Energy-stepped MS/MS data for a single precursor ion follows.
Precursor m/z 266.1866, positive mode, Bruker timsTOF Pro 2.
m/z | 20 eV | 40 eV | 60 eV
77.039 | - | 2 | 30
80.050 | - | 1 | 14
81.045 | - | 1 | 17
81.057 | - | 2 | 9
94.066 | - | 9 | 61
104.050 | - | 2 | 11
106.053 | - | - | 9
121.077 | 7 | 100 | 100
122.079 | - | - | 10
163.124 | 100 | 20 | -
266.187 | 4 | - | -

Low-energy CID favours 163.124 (C10H15N2+), whereas high-energy CID favours 121.077 (C7H9N2+).
{"adduct": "[M+H]+", "fragments": "163.124 C10H15N2+; 121.077 C7H9N2+; 104.050 C7H6N+; 94.066 C6H8N+; 81.045 C4H5N2+; 80.050 C5H6N+", "formula": "C14H23N3O2", "smiles": "CCOCC(=O)NC1CCCc2cn(C(C)C)nc21"}
